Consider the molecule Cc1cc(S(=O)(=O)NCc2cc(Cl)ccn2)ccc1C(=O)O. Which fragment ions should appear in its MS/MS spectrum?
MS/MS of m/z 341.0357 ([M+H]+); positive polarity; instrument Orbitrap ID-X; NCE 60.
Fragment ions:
m/z | abundance
----- | -----
79.0540 | 100
144.0211 | 84
95.0489 | 52
141.0214 | 49
135.0441 | 31
114.0104 | 21
90.0336 | 20
98.9994 | 17
126.0104 | 15
170.9780 | 11
107.0490 | 10
105.0445 | 9
